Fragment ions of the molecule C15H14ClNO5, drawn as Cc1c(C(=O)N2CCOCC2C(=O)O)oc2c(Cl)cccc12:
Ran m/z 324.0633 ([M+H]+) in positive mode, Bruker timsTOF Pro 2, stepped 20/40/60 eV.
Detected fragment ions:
86.0605;2 = C4H8NO+
101.0389;9 = C8H5+
102.0467;10 = C8H6+
137.0159;14 = C8H6Cl+
165.0106;4 = C9H6ClO+
193.0059;100 = C10H6ClO2+
278.0582;21 = C14H13ClNO3+
Ion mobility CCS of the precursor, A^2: 167.9
